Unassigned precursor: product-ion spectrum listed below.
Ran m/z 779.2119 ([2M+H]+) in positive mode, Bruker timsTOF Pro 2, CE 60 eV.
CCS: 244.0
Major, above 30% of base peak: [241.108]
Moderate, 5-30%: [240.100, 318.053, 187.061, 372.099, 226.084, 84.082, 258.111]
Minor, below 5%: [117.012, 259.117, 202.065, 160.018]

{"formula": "C16H18F3N3O3S", "smiles": "CC1(C)CN(S(=O)(=O)c2c[nH]cn2)CC(c2cccc(C(F)(F)F)c2)O1"}
